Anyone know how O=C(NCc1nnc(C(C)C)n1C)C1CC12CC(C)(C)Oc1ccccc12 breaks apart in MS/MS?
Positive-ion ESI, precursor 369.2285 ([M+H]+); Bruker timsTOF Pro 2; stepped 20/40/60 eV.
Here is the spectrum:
strong (>30%): 369.230 [C21H29N4O2+] 155.130 [C7H15N4+] 138.104 [C7H12N3+]
medium (5-30%): 159.045 [C10H7O2+] 131.050 [C9H7O+] 126.104 [C6H12N3+] 103.055 [C8H7+]
weak (<5%): 351.219 [C21H27N4O+] 215.107 [C14H15O2+] 197.097 [C14H13O+] 179.086 [C14H11+] 173.061 [C11H9O2+] 160.053 [C8H6N3O+] 145.066 [C10H9O+] 111.080 [C7H11O+]
